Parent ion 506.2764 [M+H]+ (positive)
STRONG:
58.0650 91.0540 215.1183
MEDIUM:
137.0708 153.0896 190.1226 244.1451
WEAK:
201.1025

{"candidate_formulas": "C28H35N5O4 (+0.4 ppm), C19H45FN5O3PS2 (+1.1 ppm), C22H42F3NO6S (+1.2 ppm); 82 CHNOPSFCl formulas within 5 ppm", "formula": "C28H35N5O4", "fragments": "244.1451 C14H18N3O+; 215.1183 C13H15N2O+; 153.0896 C7H11N3O+; 91.0540 C7H7+; 58.0650 C3H8N+", "class": "Carboxylic acids and derivatives / Amino acids, peptides, and analogues", "smiles": "CN1N=C2CCN(C(=O)C(COCc3ccccc3)NC(=O)C(C)(C)N)CC2(Cc2ccccc2)C1=O", "name": "Capromorelin", "instrument": "Orbitrap ID-X", "collision_energy": "NCE 60"}
